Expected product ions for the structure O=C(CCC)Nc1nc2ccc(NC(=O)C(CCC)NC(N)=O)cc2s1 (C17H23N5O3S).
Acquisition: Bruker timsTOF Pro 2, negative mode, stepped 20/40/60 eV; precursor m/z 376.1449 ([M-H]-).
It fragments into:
376.146|100% = C17H22N5O3S-;333.140|9% = C16H21N4O2S-;306.104|16% = C13H16N5O2S-;289.078|5% = C13H13N4O2S-;263.098|36% = C12H15N4OS-;236.086|9% = C11H14N3OS-;234.070|5% = C11H12N3OS-;164.028|8% = C7H6N3S-;164.005|13%;163.021|4%;137.018|6%;136.009|4%
CCS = 198.1
